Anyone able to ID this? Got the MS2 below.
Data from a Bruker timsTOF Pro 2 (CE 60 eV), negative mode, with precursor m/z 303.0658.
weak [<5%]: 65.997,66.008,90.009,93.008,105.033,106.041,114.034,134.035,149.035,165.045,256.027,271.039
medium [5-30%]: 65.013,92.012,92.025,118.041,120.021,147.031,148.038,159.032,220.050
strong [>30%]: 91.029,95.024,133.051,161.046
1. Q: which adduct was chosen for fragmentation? [M-H]-
2. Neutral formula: C14H13ClN4O2
3. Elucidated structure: Cc1noc2ncnc(NC(CO)c3cccc(Cl)c3)c12
